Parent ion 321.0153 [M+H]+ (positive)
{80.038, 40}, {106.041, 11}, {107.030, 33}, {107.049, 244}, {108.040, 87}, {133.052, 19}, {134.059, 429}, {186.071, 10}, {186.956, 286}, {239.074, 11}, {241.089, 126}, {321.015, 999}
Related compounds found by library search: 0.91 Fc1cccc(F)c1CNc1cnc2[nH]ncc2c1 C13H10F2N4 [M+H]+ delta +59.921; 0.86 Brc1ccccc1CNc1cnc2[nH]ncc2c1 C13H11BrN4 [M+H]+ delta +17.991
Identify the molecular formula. C13H10BrFN4
Which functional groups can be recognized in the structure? benzene ring; pyridine; pyrazole; aryl fluoride; aryl bromide
Assigned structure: Fc1cccc(CNc2cnc3[nH]ncc3c2)c1Br
Common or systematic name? N-[(2-bromo-3-fluorophenyl)methyl]-1H-pyrazolo[3,4-b]pyridin-5-amine
Which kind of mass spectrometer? Bruker timsTOF Pro 2
Collision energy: stepped 20/40/60 eV
Collision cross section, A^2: 164.1
